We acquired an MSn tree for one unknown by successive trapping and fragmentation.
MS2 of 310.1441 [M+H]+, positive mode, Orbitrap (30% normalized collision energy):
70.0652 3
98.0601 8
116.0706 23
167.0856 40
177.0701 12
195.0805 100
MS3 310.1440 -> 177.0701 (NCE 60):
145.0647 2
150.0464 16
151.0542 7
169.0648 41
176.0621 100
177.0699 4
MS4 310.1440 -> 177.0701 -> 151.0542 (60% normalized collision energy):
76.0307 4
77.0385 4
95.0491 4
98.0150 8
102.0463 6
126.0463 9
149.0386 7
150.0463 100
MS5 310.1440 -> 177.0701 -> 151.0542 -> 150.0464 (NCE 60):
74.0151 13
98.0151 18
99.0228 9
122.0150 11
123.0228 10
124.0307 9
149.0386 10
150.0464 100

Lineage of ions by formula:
C19H20NO3+ -(C5H11NO3)-> C14H9+ -(C2H2)-> C12H7+ -(H)-> C12H6+
FORMULA: C19H19NO3
SMILES: O=C(O)C1CCN(C(=O)C2CC2c2ccc3ccccc3c2)C1
